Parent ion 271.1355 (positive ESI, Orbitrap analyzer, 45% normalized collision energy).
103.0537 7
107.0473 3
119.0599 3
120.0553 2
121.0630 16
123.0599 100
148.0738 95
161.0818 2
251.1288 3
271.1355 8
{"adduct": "[M+H]+", "candidate_formulas": "C15H15FN4 (+0.6 ppm), C11H20F2O5 (+1.3 ppm), C14H22O3S (-2.7 ppm); 8 CHNOPSFCl formulas within 5 ppm", "formula": "C15H15FN4", "fragments": "251.1288 C15H15N4+; 148.0738 C7H8N4+; 123.0599 C8H8F+; 103.0537 C8H7+", "smiles": "N(Cc1cc(C)ccc1F)c1cnc2n[nH]c(C)c2c1"}
